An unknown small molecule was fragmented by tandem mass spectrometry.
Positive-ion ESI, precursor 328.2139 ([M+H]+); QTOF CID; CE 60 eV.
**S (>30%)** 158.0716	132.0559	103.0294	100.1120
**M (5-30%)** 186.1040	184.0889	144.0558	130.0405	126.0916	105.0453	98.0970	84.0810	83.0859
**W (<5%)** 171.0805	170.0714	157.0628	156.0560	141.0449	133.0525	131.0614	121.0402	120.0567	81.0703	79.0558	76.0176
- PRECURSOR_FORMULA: C18H26N5O+
- Looking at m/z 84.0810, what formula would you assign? C5H10N+
- Elemental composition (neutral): C18H25N5O
- Inferred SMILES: CC1CCCN(C(=O)NC2CCN(c3ccc(C#N)cn3)CC2)C1
